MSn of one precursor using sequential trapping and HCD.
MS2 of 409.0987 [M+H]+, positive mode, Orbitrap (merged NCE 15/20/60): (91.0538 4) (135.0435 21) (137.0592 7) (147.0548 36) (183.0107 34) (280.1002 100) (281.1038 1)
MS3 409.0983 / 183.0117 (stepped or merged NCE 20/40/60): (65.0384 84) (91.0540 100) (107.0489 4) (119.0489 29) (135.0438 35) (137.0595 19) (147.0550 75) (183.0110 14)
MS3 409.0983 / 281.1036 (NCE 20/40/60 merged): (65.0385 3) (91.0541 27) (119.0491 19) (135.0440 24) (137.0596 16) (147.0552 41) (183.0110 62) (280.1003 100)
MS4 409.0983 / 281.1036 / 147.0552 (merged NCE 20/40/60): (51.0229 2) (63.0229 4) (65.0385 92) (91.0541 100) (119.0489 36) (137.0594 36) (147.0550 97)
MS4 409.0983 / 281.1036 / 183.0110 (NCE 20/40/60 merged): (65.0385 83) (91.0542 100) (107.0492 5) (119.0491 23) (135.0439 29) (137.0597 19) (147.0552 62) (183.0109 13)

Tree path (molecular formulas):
C19H22ClN2O4S+, minus C11H15ClN2O gives C8H7O3S+
FORMULA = C19H21ClN2O4S
SMILES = O=S(=O)(c1ccc2c(c1)CCO2)N1CCC(COc2ccncc2Cl)CC1
